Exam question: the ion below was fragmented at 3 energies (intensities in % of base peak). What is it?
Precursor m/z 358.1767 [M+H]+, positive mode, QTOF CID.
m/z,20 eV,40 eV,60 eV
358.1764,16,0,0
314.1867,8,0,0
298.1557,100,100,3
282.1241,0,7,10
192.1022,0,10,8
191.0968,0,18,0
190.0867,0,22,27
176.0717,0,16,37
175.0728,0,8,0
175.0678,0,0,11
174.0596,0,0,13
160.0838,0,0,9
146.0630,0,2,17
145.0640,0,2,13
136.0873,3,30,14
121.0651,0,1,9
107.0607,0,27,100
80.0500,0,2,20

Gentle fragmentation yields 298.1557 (C17H20N3O2+) as the main ion, while stronger fragmentation makes 107.0607 (C6H7N2+) the main ion.
1. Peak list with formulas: 298.1557 C17H20N3O2+, 282.1241 C16H16N3O2+, 191.0968 C11H13NO2+, 190.0867 C11H12NO2+, 176.0717 C10H10NO2+, 145.0640 C10H9O+, 136.0873 C7H10N3+, 107.0607 C6H7N2+
2. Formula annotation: C19H23N3O4
3. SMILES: COc1cc2c(cc1OC)C(CC(=O)O)N(Cc1nccnc1C)CC2
